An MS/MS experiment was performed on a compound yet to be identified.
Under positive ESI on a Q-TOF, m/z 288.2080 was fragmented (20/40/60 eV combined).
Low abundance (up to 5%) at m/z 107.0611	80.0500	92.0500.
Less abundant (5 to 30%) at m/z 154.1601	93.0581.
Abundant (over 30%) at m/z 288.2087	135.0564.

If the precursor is [M+H]+, then M = 288.2080 - 1.0073 = 287.2007 Da.
My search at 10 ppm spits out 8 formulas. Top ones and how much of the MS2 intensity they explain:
C14H26FN3O2 -0.6 ppm, 35%
C17H25N3O +3.3 ppm, 100%
C10H22FN9 +8.7 ppm, 39%
Since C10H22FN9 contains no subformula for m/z 135.0564, and C17H25N3O yields C7H7N2O+, the latter is preferred.
C17H25N3O is favoured by the fragmentation data (+3.3 ppm; RDBE 7).
Taking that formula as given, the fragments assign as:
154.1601 C10H20N+, loss of C7H6N2O
135.0564 C7H7N2O+, loss of C10H19N
107.0611 C6H7N2+, loss of C11H19NO
93.0581 C6H7N+, loss of C11H19N2O
Suggested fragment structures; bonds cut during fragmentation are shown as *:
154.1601 *N1CCC2(CCCCC2)CC1
135.0564 *C(=O)NCc1ccncc1
107.0611 *NCc1ccncc1
93.0581 *Cc1ccncc1
Record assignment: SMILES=O=C(NCc1ccncc1)N1CCC2(CCCCC2)CC1; formula=C17H25N3O
